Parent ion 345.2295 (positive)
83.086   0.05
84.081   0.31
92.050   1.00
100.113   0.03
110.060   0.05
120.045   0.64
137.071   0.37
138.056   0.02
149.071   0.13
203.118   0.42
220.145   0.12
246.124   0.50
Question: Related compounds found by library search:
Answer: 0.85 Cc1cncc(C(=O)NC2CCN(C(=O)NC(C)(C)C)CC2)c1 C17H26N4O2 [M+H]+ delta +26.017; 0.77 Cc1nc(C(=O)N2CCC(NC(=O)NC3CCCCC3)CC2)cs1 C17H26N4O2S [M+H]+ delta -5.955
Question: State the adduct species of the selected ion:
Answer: [M+H]+
Question: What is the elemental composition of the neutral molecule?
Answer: C19H28N4O2
Question: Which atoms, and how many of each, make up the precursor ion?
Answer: C19H29N4O2+
Question: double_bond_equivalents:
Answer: 8
Question: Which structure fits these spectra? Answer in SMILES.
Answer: Cc1cccc(C(=O)N2CCC(NC(=O)NC3CCCCC3)CC2)n1
Question: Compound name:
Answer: 1-cyclohexyl-3-[1-(6-methylpyridine-2-carbonyl)piperidin-4-yl]urea
Question: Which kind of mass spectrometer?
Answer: Bruker timsTOF Pro 2
Question: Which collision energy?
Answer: 40 eV
Question: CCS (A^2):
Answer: 185.2
